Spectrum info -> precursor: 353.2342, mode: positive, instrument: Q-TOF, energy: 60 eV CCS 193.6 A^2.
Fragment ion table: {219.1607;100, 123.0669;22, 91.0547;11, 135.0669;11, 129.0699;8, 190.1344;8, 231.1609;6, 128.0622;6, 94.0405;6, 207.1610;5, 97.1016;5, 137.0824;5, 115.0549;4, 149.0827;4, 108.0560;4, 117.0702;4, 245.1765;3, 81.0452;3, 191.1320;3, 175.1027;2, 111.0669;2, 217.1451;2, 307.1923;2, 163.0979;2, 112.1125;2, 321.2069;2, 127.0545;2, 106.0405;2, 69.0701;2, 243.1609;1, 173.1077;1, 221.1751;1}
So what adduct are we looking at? [M+H]+. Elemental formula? C21H28N4O. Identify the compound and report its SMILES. CC1(C)CCCN(c2ccnc(N3CC(CO)(c4ccccc4)C3)n2)C1.
